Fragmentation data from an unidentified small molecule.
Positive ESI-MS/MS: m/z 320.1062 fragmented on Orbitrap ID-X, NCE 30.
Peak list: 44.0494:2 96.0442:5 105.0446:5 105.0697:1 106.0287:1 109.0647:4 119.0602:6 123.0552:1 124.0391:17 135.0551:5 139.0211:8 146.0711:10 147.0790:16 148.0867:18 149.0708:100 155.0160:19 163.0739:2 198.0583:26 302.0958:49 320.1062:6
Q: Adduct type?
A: [M+H]+
Q: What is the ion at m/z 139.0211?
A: C7H7OS+
Q: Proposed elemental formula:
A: C15H17N3O3S
Q: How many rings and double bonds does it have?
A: 9
Q: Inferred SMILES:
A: Cc1ccc(S(=O)(=O)NCCNC(=O)c2ccccn2)cc1
